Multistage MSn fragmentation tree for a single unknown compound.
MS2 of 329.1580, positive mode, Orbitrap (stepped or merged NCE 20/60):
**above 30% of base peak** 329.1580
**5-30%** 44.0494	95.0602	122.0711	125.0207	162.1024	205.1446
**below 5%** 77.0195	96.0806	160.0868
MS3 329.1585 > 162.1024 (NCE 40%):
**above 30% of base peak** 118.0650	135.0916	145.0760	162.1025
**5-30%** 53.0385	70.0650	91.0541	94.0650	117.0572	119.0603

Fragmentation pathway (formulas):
C15H20F3N4O+ -(C6H8F3NO)-> C9H12N3+
{"adduct": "[M+H]+", "formula": "C15H19F3N4O", "smiles": "Cc1cc(N2CC3CN(C(=O)CCC(F)(F)F)CC3C2)ncn1"}
